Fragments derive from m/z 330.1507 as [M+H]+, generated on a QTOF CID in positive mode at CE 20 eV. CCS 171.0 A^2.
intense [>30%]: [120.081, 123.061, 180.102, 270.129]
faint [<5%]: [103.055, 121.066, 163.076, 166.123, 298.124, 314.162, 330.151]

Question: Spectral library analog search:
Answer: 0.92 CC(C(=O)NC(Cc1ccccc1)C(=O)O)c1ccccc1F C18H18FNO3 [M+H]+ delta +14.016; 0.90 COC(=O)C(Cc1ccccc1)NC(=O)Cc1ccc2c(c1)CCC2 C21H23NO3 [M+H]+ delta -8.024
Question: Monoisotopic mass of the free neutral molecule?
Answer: 329.1427
Question: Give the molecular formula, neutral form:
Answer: C19H20FNO3
Question: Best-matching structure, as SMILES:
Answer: COC(=O)C(Cc1ccccc1)NC(=O)C(C)c1cccc(F)c1
